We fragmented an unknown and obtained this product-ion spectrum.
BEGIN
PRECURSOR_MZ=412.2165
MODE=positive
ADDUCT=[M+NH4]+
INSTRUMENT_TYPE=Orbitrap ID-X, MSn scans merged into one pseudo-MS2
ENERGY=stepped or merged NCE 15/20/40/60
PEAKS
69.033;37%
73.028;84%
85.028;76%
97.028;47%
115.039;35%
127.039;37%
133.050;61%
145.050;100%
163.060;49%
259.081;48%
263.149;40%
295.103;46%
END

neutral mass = 394.1839
precursor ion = C17H34NO10+
formula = C17H30O10
rdbe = 3
class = Fatty Acyls / Fatty acyl glycosides
groups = alcohol, glycoside
smiles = C1OC(OCC2OC(OCCC=CCC)C(O)C(O)C2O)C(O)C(O)C1O
name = (Z)-3-Hexenylvicianoside
